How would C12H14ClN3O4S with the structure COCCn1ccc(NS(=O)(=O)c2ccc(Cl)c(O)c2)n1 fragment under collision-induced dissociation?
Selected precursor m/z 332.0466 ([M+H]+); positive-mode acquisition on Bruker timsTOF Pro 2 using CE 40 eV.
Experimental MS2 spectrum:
strong (>30%): 96.056 [C4H6N3+] 108.056 [C5H6N3+] 141.090
medium (5-30%): 81.045 [C4H5N2+] 83.048 140.082 [C6H10N3O+]
weak (<5%): 126.995 [C6H4ClO+] 222.043
